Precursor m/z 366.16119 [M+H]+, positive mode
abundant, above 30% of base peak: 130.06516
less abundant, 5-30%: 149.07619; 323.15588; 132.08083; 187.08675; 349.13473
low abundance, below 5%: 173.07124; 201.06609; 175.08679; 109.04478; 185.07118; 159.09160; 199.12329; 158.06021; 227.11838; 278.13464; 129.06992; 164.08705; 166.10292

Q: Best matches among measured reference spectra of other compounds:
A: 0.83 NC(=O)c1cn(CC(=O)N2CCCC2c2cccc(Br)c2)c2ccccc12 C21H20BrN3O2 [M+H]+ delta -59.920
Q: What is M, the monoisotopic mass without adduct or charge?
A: 365.1540
Q: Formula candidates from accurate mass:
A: C21H20FN3O2 (-0.1 ppm), C14H28N3O4PS (+0.3 ppm), C12H23N5O8 (-2.1 ppm), C14H17F2N9O (+4.1 ppm); 34 CHNOPSFCl formulas within 5 ppm
Q: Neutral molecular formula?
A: C21H20FN3O2
Q: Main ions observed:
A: 349.13473 C21H18FN2O2+; 323.15588 C20H20FN2O+; 201.06609 C11H9N2O2+; 187.08675 C11H11N2O+; 173.07124 C10H9N2O+; 149.07619 C10H10F+; 132.08083 C9H10N+; 130.06516 C9H8N+
Q: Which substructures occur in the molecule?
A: amide, benzene ring, indole, pyrrolidine, aryl fluoride
Q: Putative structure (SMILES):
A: NC(=O)c1cn(CC(=O)N2CCCC2c2ccc(F)cc2)c2ccccc12
Q: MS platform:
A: Orbitrap ID-X
Q: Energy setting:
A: NCE 30%
